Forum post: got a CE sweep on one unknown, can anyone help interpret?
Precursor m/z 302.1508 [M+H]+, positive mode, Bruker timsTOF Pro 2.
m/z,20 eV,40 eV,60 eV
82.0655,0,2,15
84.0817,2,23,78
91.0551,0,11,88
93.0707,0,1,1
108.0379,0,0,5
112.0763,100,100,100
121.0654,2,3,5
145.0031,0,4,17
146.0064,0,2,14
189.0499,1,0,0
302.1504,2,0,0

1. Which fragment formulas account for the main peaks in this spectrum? 145.0031 C7HN2O2+; 112.0763 C6H10NO+; 91.0551 C7H7+; 84.0817 C5H10N+; 82.0655 C5H8N+
2. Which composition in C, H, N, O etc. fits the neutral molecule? C16H19N3O3
3. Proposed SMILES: c1ccc(OC)c(Cc2noc(C3CCCC(=O)N3C)n2)c1
